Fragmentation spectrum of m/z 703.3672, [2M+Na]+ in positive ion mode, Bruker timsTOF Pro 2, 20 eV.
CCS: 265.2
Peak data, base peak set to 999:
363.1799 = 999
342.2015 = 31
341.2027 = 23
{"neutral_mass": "340.1899", "formula": "C19H24N4O2", "fragments": "363.1799 C19H24N4NaO2+", "rdbe": "10"}
